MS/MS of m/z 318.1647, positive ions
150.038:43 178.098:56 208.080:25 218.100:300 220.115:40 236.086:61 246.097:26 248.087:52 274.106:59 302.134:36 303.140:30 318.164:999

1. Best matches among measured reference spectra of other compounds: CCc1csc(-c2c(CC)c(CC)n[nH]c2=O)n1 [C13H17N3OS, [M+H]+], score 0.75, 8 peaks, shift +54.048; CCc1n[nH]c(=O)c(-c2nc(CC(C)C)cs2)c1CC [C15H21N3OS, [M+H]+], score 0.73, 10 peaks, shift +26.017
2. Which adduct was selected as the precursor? [M+H]+
3. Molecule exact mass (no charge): 317.1562
4. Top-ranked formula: C17H23N3OS
5. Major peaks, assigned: 248.087 C12H14N3OS+, 236.086 C11H14N3OS+, 150.038 C8H8NS+
6. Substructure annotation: thiazole
7. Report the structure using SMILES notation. CCc1n[nH]c(=O)c(-c2nc(C3CCCCC3)cs2)c1CC
8. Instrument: Bruker timsTOF Pro 2
9. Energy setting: 40 eV
10. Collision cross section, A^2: 175.9
